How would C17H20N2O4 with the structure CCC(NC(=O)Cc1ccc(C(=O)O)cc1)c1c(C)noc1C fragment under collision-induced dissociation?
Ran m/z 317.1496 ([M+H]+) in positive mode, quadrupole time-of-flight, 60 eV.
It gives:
ions <- data.frame(mz_values = c(68.0514, 77.0396, 79.0547, 80.0502, 81.0581, 91.0548, 94.0651, 95.0735, 96.0451, 96.0813, 97.0531, 107.0497, 119.0499, 122.0598, 135.0440, 138.0914),
  intensity_values = c(64, 496, 389, 1000, 816, 964, 456, 434, 122, 822, 103, 812, 73, 56, 472, 114),
  ion = c("C4H6N+", "C6H5+", "C6H7+", "C5H6N+", "C5H7N+", "C7H7+", "C6H8N+", "C6H9N+", "C5H6NO+", "C6H10N+", "C5H7NO+", "C7H7O+", "C8H7O+", "C7H8NO+", "C8H7O2+", "C8H12NO+"))
Ion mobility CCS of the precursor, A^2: 168.2
